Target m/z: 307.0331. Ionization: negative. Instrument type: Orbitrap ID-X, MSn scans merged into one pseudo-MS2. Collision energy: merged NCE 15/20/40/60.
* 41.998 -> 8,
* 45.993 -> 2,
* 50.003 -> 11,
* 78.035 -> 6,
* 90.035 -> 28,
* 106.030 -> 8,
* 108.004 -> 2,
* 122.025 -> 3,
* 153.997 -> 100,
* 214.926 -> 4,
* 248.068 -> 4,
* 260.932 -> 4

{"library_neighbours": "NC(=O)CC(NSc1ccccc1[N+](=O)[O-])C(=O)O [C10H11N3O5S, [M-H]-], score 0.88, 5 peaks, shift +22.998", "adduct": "[M-H]-", "formula": "C12H12N4O2S2", "fragments": "153.997 C6H4NO2S-; 106.030 C6H4NO-; 90.035 C6H4N-; 78.035 C5H4N-", "smiles": "C=CCn1c(CSc2ccccc2[N+](=O)[O-])n[nH]c1=S"}
